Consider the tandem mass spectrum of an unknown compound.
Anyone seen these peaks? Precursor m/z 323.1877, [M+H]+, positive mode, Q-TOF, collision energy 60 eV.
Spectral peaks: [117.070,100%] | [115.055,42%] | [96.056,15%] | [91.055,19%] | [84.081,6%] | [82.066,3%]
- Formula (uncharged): C19H22N4O
- Which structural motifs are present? amide, aniline nitrogen, benzene ring, piperidine
- Report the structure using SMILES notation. O=C(C1CCc2ccccc21)N1CCC(Nc2cccnn2)CC1
